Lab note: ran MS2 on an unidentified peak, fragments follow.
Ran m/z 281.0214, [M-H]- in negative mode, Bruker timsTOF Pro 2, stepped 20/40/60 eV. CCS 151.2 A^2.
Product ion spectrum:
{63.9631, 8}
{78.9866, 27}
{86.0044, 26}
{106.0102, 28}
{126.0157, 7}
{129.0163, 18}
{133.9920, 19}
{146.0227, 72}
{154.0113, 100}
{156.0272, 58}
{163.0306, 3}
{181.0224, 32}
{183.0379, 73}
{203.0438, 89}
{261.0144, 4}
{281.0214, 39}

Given [M-H]-, one obtains M = 281.0214 + 1.0073 = 282.0287 Da.
56 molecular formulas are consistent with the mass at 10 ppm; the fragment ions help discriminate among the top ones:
C9H9F3N2O3S +0.3 ppm, 100%
C10H13F2O3PS -1.5 ppm, 95%
C12H8F2N2O2S +4.3 ppm, 100%
C9H9F3N2O3S and C12H8F2N2O2S explain the fragments about equally well. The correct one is C9H9F3N2O3S (+0.3 ppm, RDBE 5).
The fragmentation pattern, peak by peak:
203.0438 C8H6F3N2O-, loss of CH2O2S
183.0379 C8H5F2N2O-, loss of CH3FO2S
156.0272 C7H4F2NO-, loss of C2H4FNO2S
154.0113 C7H2F2NO-, loss of C2H6FNO2S
146.0227 C6H3F3N-, loss of C3H5NO3S
Annotation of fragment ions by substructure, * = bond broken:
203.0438 *NCC(=O)Nc1ccc(F)c(F)c1F
146.0227 *Nc1ccc(F)c(F)c1F
Result: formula C9H9F3N2O3S, SMILES CS(=O)(=O)NCC(=O)Nc1ccc(F)c(F)c1F
